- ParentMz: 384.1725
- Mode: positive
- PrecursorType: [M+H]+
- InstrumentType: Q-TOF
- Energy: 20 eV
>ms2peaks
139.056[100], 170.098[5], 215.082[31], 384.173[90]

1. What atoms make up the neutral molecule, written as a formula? C21H22FN3O3
2. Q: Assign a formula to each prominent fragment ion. 170.098 C9H13FNO+; 139.056 C8H8FO+
3. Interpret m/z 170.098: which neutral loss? C12H10N2O2
4. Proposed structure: COc1ccc(CN(C)C(=O)CCCc2nc3ccccc3c(=O)[nH]2)cc1F
